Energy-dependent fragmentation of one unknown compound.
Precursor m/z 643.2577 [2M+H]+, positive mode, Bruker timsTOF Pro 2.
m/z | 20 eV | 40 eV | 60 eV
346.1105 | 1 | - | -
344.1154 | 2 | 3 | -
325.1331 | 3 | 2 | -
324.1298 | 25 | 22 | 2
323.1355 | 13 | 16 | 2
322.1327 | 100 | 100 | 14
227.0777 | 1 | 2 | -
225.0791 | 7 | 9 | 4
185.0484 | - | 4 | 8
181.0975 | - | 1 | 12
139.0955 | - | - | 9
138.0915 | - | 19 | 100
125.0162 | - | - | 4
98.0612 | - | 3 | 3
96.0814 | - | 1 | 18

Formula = C16H20ClN3O2
Smiles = N(Cc1cccc(Cl)c1)C(=O)NC(CC)c1c(C)noc1C
